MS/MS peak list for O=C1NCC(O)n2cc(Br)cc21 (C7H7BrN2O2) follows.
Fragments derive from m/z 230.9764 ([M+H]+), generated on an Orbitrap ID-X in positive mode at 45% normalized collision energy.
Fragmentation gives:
60.0441,0.13  67.0413,0.11  134.0473,0.28  145.9597,0.11  171.9392,1.00  212.9661,0.17  230.9767,0.18
